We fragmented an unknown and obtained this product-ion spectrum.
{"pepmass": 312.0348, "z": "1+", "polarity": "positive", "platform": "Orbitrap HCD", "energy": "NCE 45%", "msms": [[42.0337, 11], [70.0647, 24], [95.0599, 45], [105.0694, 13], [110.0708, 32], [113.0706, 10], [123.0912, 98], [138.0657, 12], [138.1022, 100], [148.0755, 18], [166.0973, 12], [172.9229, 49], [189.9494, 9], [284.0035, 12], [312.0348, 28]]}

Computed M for [M+H]+: 312.0348 - 1.0073 = 311.0275
Elemental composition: C12H14BrN3O2, +1.9 ppm, RDBE 7.
Fragment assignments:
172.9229 C5H2BrO2+, loss of C7H13N3
138.1022 C7H12N3+, loss of C5H3BrO2
123.0912 C7H11N2+, loss of C5H4BrNO2
110.0708 C5H8N3+, loss of C7H7BrO2
95.0599 C5H7N2+, loss of C7H8BrNO2
Candidate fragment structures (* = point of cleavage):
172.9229 *C(=O)c1ccc(Br)o1
138.1022 *Nc1c(C)nn(CC)c1C
123.0912 *c1c(C)nn(CC)c1C
110.0708 *Nc1c(C)nn(*)c1C
Everything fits 5-bromo-N-(1-ethyl-3,5-dimethyl-1H-pyrazol-4-yl)-2-furamide, C12H14BrN3O2, SMILES CCn1nc(C)c(NC(=O)c2ccc(Br)o2)c1C.
